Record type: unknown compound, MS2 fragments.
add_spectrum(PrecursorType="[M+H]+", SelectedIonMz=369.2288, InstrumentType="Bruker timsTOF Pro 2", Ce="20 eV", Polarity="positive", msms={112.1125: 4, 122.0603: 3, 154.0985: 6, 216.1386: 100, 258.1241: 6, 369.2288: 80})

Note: [M+H]+ assumed; M = 369.2288 - 1.0073 = 368.2215 Da.
Of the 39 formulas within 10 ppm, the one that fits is C21H28N4O2 (+0.8 ppm, RDBE 10).
Diagnostic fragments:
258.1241 C14H16N3O2+, loss of C7H13N
216.1386 C14H18NO+, loss of C7H11N3O
154.0985 C7H12N3O+, loss of C14H17NO
122.0603 C7H8NO+, loss of C14H21N3O
112.1125 C7H14N+, loss of C14H15N3O2
Substructure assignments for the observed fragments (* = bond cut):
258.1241 *Oc1ccccc1C(*)NC(=O)Cc1cn(C)nc1C
216.1386 *C1CC2(CCN(C)CC2)Oc2ccccc21
154.0985 *NC(=O)Cc1cn(C)nc1C
112.1125 *CC1(*)CCN(C)CC1
Correct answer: Cc1nn(C)cc1CC(=O)NC1CC2(CCN(C)CC2)Oc2ccccc21 with formula C21H28N4O2
